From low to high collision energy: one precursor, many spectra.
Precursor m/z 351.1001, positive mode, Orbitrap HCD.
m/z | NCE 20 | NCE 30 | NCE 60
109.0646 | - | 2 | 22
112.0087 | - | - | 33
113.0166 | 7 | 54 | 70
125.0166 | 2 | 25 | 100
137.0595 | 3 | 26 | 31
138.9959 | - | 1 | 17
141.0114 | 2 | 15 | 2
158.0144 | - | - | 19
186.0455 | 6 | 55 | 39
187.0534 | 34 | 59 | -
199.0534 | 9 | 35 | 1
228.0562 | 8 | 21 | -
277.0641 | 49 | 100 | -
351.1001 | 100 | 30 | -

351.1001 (C16H19N2O5S+) rules the low-energy spectrum, and 125.0166 (C5H5N2S+) rules the high-energy one.
adduct: [M+H]+
fragments: 277.0641 C13H13N2O3S+; 228.0562 C9H12N2O3S+; 199.0534 C8H11N2O2S+; 187.0534 C7H11N2O2S+; 186.0455 C7H10N2O2S+; 158.0144 C5H6N2O2S+; 141.0114 C5H5N2OS+; 138.9959 C5H3N2OS+
formula: C16H18N2O5S
smiles: CCOC(=O)Cc1csc(NC(=O)COc2ccc(OC)cc2)n1
